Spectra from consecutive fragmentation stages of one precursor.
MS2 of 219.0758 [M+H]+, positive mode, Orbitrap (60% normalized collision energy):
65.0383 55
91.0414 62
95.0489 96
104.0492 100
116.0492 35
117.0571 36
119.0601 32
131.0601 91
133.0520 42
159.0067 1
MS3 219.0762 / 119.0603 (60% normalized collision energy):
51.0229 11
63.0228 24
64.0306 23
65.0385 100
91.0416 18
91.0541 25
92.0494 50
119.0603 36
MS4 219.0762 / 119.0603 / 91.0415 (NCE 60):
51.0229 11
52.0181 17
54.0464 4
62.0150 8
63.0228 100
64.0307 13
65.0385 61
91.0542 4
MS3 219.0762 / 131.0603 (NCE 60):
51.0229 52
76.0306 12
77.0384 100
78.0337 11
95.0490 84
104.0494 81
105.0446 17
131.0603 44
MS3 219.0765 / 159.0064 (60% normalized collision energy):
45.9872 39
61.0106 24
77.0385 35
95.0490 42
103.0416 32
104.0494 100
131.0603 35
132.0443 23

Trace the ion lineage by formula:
C11H11N2O3+, minus C3H4O3 gives C8H7N2+
- Give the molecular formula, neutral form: C11H10N2O3
- Write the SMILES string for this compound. COc1c(C(=O)O)cnn1-c1ccccc1
